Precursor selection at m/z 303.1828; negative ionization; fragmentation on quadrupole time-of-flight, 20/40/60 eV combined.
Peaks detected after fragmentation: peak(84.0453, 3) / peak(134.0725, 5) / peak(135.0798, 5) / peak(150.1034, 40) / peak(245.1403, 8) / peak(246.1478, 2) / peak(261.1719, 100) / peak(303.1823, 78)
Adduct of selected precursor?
[M-H]-
What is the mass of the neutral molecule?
304.1899
Which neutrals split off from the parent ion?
C2H2O (ketene) to 261.1719
Which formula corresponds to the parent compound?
C16H24N4O2
What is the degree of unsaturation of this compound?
7
Please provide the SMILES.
CC(=O)N1CCCC(C(=O)Nc2cnc(C(C)(C)C)nc2)C1
